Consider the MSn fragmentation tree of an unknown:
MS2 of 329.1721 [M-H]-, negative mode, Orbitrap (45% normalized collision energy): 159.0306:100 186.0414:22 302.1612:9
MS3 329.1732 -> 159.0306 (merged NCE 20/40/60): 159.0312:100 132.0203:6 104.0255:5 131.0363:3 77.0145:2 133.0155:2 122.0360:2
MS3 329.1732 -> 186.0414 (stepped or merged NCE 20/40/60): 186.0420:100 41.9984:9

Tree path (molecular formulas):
C16H21N6O2- -(C8H17NO)-> C8H4N5O-
Question: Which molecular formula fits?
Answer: C16H22N6O2
Question: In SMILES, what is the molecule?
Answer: COCC1(C)CCN(C(=O)Nc2cnn(-c3ncccn3)c2)CC1
